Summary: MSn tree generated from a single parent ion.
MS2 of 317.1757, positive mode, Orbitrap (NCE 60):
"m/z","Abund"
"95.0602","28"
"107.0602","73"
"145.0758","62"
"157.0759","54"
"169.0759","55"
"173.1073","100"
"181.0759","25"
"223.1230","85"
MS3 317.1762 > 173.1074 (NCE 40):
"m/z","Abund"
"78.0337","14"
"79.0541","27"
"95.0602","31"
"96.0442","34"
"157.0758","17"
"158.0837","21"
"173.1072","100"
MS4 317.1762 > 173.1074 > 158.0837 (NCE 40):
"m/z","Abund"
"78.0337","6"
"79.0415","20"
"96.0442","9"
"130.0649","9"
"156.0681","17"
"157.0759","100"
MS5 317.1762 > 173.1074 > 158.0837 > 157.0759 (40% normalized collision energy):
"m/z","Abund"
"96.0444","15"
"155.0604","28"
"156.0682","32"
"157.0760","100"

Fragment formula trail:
C20H21N4+ -(C9H8N2)-> C11H13N2+ -(CH3)-> C10H10N2+ -(H)-> C10H9N2+
{"adduct": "[M+H]+", "formula": "C20H20N4", "smiles": "c1cc2ccccc2c(N2CCC3CN(c4ccccn4)CC32)n1"}
